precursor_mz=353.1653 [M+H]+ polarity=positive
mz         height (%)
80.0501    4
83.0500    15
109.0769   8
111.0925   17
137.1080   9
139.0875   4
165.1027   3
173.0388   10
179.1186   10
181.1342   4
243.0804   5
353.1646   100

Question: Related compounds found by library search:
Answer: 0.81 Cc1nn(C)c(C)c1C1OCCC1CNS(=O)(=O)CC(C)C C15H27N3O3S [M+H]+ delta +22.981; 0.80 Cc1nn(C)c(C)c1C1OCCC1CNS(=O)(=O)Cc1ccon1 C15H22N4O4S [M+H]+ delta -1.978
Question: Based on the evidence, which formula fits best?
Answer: C16H24N4O3S
Question: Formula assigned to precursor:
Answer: C16H25N4O3S+
Question: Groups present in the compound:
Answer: nitrile, sulfonamide, pyrazole
Question: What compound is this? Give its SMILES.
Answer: Cc1nn(C)c(C)c1C1OCCC1CNS(=O)(=O)CC1(C#N)CC1
Question: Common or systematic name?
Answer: 1-(1-cyanocyclopropyl)-N-{[(2S,3R)-2-(1,3,5-trimethyl-1H-pyrazol-4-yl)oxolan-3-yl]methyl}methanesulfonamide
Question: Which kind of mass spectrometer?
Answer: Bruker timsTOF Pro 2
Question: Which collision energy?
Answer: 20/40/60 eV combined
Question: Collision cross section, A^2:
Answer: 174.8
